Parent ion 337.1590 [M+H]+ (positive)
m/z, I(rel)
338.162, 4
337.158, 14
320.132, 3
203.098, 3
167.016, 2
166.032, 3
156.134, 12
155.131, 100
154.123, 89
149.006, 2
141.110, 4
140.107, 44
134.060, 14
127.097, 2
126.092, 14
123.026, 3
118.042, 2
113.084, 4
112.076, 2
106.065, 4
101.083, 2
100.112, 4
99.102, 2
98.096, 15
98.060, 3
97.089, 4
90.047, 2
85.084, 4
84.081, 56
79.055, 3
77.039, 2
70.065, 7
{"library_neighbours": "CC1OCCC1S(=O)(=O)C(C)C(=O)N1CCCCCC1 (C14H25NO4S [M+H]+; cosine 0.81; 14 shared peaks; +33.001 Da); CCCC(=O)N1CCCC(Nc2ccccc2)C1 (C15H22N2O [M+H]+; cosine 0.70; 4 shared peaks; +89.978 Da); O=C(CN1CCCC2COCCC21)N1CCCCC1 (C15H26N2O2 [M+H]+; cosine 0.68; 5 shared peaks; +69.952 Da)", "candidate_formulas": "C14H22F6O2 (-2.0 ppm), C11H23F3N2O6 (+2.7 ppm), C17H24N2O3S (+2.9 ppm), C17H27ClF2S (+8.1 ppm); 50 CHNOPSFCl formulas within 10 ppm", "formula": "C17H24N2O3S", "precursor_ion": "C17H25N2O3S+", "smiles": "CC(C(=O)N1CCCCCC1)S(=O)Cc1cccc(C(N)=O)c1", "instrument": "Bruker timsTOF Pro 2", "collision_energy": "stepped 20/40/60 eV", "ccs": "172.2"}
